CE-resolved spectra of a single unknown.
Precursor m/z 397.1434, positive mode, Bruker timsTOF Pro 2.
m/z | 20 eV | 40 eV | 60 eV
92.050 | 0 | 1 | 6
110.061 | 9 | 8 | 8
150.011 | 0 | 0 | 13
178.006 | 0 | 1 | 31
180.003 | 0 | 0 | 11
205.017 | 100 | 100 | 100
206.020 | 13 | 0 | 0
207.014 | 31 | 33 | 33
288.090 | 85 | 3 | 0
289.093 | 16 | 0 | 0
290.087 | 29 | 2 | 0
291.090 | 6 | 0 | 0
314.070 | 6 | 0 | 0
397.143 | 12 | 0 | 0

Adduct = [M+H]+
Formula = C21H21ClN4O2
Smiles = Cc1ccc(OC2CCN(C(=O)c3c[nH]nc3-c3ccccc3Cl)CC2)nc1
